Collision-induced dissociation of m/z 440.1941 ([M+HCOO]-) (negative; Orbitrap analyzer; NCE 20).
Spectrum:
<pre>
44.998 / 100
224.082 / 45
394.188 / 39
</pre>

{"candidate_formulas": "C21H25N5O3 (+0.4 ppm), C16H25F4N5O2 (+3.7 ppm), C20H30ClN3O3 (-4.2 ppm); 32 CHNOPSFCl formulas within 5 ppm", "formula": "C21H25N5O3", "neutral_losses": "CH2O2 (formic acid from the adduct) to 394.188", "smiles": "O=C(Cn1c(=O)n(-c2ccccc2)c2ncccc21)NCCCN1CCOCC1", "name": "N-[3-(MORPHOLIN-4-YL)PROPYL]-2-{2-OXO-3-PHENYL-1H,2H,3H-IMIDAZO[4,5-B]PYRIDIN-1-YL}ACETAMIDE"}
